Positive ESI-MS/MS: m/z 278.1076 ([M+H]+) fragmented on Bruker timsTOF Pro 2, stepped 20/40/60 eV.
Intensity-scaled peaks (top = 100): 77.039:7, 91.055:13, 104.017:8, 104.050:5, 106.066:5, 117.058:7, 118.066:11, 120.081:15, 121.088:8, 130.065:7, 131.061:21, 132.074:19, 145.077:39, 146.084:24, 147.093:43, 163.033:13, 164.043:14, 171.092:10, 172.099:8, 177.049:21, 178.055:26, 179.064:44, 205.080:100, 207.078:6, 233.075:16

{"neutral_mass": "277.0997", "precursor_ion": "C12H16N5OS+", "fragments": "104.017 C3H6NOS+, 91.055 C7H7+, 77.039 C6H5+", "diagnostic_ions": "77.039 = phenyl", "formula": "C12H15N5OS", "rdbe": "8", "groups": "amide; thioether; benzene ring", "smiles": "Cc1ccc(-n2nnnc2SC(C)C(N)=O)c(C)c1", "name": "2-{[1-(2,4-dimethylphenyl)-1H-1,2,3,4-tetrazol-5-yl]sulfanyl}propanamide"}
